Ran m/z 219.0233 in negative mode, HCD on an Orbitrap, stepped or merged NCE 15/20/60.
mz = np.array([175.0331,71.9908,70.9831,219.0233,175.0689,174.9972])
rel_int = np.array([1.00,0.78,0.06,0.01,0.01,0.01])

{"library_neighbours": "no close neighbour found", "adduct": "[M-H]-", "candidate_formulas": "C10H8N2O2S (-0.3 ppm), C8H10FO4P (+2.3 ppm), C6H11ClF2O4 (-3.7 ppm); 11 CHNOPSFCl formulas within 5 ppm", "formula": "C10H8N2O2S", "precursor_ion": "C10H7N2O2S-", "neutral_losses": "CO2 (carbon dioxide) to 175.0331", "smiles": "Nc1c(-c2ccccc2)nsc1C(=O)O"}
